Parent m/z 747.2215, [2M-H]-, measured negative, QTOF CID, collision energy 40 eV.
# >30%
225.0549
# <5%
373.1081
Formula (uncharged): C18H19ClN4O3. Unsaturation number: 11. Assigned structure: O=C(NCC(C(=O)O)c1ccccc1)c1nc(N2CCCC2)ncc1Cl.
